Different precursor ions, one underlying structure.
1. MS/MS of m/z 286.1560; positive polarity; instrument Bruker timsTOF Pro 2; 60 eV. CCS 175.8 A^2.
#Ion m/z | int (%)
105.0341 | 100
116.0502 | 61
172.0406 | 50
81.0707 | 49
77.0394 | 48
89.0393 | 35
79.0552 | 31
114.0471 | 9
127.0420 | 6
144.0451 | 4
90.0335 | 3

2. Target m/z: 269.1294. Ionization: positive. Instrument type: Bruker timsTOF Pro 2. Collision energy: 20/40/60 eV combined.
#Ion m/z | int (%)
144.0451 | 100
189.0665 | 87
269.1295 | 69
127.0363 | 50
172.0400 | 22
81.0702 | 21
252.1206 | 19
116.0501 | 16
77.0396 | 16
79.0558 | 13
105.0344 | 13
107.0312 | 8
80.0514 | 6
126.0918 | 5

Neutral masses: 285.1487 from 286.1560 as [M+H]+, 285.1487 from 269.1294 as [M+H-NH3]+.
FORMULA	C16H19N3O2
FRAGMENTS	from the [M+H]+ precursor, 172.0406 C10H6NO2+, 116.0502 C8H6N+, 105.0341 C7H5O+, 81.0707 C6H9+, 77.0394 C6H5+
SMILES	NC1CCC(NC(=O)c2cc(-c3ccccc3)on2)CC1
